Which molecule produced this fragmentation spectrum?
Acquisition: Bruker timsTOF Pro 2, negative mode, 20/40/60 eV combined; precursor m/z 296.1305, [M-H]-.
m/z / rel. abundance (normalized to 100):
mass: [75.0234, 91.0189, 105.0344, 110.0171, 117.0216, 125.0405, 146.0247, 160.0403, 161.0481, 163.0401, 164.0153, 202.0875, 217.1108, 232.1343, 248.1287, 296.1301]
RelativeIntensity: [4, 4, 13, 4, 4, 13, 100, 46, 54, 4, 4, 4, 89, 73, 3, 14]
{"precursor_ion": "C15H19FNO4-", "formula": "C15H20FNO4", "rdbe": "6", "smiles": "COc1ccc(C(=O)N(CC(=O)O)CC(C)(C)C)c(F)c1"}
